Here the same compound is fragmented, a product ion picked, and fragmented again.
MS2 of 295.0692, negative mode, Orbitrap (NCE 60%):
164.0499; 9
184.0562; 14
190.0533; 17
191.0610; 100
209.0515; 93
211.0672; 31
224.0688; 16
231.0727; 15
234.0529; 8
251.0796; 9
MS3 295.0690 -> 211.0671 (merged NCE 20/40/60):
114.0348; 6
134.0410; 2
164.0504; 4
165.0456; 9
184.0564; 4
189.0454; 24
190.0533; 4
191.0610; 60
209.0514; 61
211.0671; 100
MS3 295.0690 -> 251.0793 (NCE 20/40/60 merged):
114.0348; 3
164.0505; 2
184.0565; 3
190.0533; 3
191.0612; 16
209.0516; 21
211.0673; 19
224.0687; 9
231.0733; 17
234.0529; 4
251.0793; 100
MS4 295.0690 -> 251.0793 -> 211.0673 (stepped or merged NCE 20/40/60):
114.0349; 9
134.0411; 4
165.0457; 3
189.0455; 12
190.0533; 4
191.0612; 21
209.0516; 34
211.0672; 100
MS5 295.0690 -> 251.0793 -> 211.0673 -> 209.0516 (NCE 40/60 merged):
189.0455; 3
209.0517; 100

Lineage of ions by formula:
C14H10F3N2O2- -(CH2F2O2)-> C13H8FN2-
C14H10F3N2O2- -(CO2)-> C13H10F3N2- -(F2H2)-> C13H8FN2- -(H2)-> C13H6FN2-
Question: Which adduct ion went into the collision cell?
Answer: [M-H]-
Question: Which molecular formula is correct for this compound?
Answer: C14H11F3N2O2
Question: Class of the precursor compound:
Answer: Trifluoromethylbenzenes
Question: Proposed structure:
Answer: c1cnc(Nc2cccc(C(F)(F)F)c2C)c(C(=O)O)c1
Question: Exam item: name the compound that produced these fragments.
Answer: Flunixin
